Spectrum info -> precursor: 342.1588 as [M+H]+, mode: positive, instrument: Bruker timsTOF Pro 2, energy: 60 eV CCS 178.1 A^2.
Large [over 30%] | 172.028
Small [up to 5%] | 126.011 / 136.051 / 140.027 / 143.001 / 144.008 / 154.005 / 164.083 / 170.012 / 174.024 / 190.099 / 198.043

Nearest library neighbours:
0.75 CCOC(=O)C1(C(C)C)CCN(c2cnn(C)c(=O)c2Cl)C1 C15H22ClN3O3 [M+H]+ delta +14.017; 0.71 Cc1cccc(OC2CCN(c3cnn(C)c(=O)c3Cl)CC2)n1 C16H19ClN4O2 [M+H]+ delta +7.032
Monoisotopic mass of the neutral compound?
341.1506
Top-ranked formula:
C16H24ClN3O3
For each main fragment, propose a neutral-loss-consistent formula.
172.028 C6H7ClN3O+, 170.012 C6H5ClN3O+, 136.051 C6H6N3O+
Identify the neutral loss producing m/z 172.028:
C10H18O2
Count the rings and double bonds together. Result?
6
Proposed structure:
C1(OCC2CCCCO2)CCN(c2cnn(C)c(=O)c2Cl)CC1
